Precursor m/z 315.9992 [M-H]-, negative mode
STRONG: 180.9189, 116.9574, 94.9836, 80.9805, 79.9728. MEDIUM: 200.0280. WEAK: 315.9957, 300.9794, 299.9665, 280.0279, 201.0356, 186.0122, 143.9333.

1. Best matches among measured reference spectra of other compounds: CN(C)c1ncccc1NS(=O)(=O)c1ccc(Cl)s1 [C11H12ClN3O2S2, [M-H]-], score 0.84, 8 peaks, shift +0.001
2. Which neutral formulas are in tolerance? C13H7ClF3NO3 (-0.6 ppm), C11H3F4N3O4 (+1.6 ppm), C11H12ClN3O2S2 (+1.7 ppm), C9H14ClFNO4PS (+3.5 ppm); 75 CHNOPSFCl formulas within 10 ppm
3. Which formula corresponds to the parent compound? C11H12ClN3O2S2
4. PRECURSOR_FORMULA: C11H11ClN3O2S2-
5. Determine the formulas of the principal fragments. 180.9189 C4H2ClO2S2-; 116.9574 C4H2ClS-; 80.9805 C4HS-; 79.9728 C4S-
6. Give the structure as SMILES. CN(C)c1ccc(NS(=O)(=O)c2ccc(Cl)s2)cn1
7. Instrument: Bruker timsTOF Pro 2
8. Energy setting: 40 eV
9. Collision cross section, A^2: 168.9
